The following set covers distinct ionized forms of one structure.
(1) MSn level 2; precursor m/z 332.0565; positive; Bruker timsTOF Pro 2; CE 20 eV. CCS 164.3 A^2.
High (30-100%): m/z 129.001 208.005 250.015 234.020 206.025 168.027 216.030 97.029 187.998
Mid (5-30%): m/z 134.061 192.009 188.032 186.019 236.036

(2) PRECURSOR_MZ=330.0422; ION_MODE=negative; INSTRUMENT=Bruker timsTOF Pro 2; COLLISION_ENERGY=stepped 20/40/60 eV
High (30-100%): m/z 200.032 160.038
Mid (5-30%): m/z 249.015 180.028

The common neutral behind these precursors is 331.0492 from 332.0565 as [M+H]+, 331.0495 from 330.0422 as [M-H]-.
{"formula": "C14H12F3NO3S", "fragments": "from the [M+H]+ precursor, 250.015 C9H7F3NO2S+, 234.020 C9H7F3NOS+, 188.032 C8H5F3NO+, 134.061 C8H8NO+, 129.001 C5H5O2S+", "smiles": "Cc1occc1S(=O)CC(=O)Nc1ccccc1C(F)(F)F"}
